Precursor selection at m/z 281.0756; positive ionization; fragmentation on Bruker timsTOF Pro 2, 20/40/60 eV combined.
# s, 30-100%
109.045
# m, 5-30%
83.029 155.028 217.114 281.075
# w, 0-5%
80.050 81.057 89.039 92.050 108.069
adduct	[M+H]+
formula	C13H13FN2O2S
smiles	Cc1cccc(NS(=O)(=O)Cc2cccc(F)c2)n1
